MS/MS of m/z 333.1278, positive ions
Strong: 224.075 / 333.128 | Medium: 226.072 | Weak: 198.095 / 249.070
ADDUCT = [M+H]+
NEUTRAL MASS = 332.1195
FORMULA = C17H20N2O3S
FRAGMENTS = 224.075 C11H14NO2S+, 198.095 C10H16NOS+
SMILES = Cc1cc(NC(=O)C(C)(C)C)sc1C(=O)Nc1ccccc1O
INSTRUMENT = Bruker timsTOF Pro 2
COLLISION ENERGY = 20 eV
CCS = 185.7
